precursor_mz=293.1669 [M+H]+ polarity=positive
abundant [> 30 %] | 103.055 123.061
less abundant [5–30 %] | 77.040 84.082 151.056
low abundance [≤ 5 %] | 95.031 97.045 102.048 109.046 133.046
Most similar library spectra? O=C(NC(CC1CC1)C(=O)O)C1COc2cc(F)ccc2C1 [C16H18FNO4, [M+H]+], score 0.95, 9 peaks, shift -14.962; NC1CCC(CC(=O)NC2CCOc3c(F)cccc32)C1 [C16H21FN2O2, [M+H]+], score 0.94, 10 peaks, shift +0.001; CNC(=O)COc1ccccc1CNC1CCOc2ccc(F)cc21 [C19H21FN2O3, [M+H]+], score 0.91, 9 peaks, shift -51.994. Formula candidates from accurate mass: C18H25ClO (+0.8 ppm), C9H21FN8S (+0.8 ppm), C16H21FN2O2 (+3.1 ppm), C11H21F5N2O (+7.6 ppm), C11H24N4O3S (+9.3 ppm); 15 CHNOPSFCl formulas within 10 ppm. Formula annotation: C16H21FN2O2. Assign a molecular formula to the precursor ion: C16H22FN2O2+. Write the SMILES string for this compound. CN(C(=O)C1COc2cc(F)ccc2C1)C1(CN)CCC1. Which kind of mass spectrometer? Bruker timsTOF Pro 2. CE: 60 eV. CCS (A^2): 166.5.
